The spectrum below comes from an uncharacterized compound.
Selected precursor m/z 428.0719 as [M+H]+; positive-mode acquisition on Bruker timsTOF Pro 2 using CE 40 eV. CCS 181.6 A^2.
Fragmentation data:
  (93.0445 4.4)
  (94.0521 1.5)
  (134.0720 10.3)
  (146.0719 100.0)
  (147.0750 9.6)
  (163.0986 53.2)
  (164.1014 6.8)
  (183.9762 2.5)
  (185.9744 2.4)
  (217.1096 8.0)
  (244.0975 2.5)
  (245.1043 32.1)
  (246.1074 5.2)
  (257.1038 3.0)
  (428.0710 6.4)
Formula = C19H18BrN5O2
Smiles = c1cc(Br)ccc1N1CC(C(=O)NCCc2nnc3ccccn23)CC1=O
